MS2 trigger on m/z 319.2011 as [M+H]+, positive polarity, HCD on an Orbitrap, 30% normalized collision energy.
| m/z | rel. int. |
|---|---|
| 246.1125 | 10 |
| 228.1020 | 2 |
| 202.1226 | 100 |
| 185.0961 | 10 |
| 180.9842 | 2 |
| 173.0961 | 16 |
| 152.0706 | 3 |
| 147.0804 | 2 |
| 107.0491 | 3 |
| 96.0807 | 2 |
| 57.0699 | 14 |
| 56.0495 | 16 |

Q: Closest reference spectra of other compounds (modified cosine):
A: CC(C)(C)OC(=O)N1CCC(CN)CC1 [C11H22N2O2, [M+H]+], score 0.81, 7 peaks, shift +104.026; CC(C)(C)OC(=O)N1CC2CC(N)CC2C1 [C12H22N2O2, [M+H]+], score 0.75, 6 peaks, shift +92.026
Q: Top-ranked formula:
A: C18H26N2O3
Q: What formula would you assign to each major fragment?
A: 246.1125 C14H16NO3+; 202.1226 C13H16NO+; 185.0961 C13H13O+; 173.0961 C12H13O+; 152.0706 C8H10NO2+; 57.0699 C4H9+; 56.0495 C3H6N+
Q: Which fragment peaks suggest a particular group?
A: 57.0699 = butyl cation
Q: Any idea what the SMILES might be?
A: CC(C)(C)OC(=O)N1CCC2(CC1)CC(N)c1ccccc1O2
